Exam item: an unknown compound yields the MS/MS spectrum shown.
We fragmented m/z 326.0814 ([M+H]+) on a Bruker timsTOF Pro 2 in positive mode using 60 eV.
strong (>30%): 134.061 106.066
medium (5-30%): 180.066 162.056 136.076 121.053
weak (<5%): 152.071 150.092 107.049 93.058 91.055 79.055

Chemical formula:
C13H15N3O5S
Inferred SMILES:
n1c[nH]cc1S(=O)(=O)Nc1cc(CCC(=O)O)ccc1OC
